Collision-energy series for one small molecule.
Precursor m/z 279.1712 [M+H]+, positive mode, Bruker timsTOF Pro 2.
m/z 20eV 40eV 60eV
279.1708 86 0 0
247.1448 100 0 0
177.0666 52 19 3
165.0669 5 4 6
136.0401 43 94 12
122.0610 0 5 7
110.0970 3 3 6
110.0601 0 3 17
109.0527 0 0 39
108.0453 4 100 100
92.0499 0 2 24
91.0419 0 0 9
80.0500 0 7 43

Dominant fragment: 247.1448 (C14H19N2O2+) at low energy, 108.0453 (C6H6NO+) at high energy.
Candidate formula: C15H22N2O3
In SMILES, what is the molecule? COCC1CCCCN(C(=O)c2cc(C)nc(O)c2)C1
